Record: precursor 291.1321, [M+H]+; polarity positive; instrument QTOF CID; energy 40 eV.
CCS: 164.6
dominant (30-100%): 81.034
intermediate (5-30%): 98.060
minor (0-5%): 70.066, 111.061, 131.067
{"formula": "C13H17F3N2O2", "fragments": "131.067 C7H9F2+; 98.060 C5H8NO+; 81.034 C5H5O+", "smiles": "O=C(NCc1ccco1)NC1CCCC(C(F)(F)F)C1"}
